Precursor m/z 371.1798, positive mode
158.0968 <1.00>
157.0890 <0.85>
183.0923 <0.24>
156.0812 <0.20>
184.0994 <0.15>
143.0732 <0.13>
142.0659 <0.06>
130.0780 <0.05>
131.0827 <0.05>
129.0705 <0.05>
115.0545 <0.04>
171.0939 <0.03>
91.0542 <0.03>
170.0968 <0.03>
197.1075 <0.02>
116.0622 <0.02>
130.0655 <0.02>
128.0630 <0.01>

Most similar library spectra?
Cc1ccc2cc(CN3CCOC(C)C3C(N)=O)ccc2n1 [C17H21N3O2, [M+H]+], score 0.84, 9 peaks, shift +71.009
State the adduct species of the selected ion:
[M+H]+
Possible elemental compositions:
C14H26N8S2 (+0.9 ppm), C21H26N2O2S (+2.8 ppm), C10H23F5N6O3 (-7.2 ppm), C19H25F3N2S (+9.4 ppm); 74 CHNOPSFCl formulas within 10 ppm
Give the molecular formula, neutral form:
C21H26N2O2S
Formula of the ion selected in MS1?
C21H27N2O2S+
What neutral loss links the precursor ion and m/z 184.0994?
C9H15O2S
Connectivity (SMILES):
Cc1ccc2ncc(CN3C4CC5CCC4(CS3(=O)=O)C5(C)C)cc2c1
Instrument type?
Bruker timsTOF Pro 2
Energy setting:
60 eV
CCS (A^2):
190.1
